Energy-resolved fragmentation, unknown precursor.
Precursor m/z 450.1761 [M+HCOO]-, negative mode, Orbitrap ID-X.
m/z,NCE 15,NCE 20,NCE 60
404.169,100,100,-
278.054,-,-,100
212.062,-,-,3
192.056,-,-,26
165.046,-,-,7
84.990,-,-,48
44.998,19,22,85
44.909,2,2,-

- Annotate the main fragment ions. 404.169 C20H21F3N5O-, 192.056 C12H6N3-, 84.990 CF3O-
- Formula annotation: C20H22F3N5O
- Can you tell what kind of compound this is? Azoles / Imidazoles
- Tentative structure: CN1CCC(CNc2ccc3ncc(-c4cccc(OC(F)(F)F)c4)n3n2)CC1
